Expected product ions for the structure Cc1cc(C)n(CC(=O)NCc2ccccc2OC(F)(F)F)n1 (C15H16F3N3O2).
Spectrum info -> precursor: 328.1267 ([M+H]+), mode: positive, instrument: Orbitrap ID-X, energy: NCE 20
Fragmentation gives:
(109.0759 8)
(137.0709 6)
(175.0365 24)
(283.1056 8)
(328.1265 100)
